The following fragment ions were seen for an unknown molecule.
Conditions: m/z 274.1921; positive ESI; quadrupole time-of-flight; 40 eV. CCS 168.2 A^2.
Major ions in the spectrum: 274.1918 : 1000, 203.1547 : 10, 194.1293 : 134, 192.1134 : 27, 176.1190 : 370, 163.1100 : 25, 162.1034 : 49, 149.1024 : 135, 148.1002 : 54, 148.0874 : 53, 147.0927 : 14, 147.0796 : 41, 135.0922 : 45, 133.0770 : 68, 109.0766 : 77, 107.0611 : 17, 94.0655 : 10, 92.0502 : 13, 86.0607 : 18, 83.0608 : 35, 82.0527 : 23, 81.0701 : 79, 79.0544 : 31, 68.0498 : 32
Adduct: [M+H]+
Formula: C16H23N3O
Smiles: Cc1cc(N2CCOC3(CCCC3)C2)nc(C2CC2)n1
Name: 9-(2-cyclopropyl-6-methylpyrimidin-4-yl)-6-oxa-9-azaspiro[4.5]decane
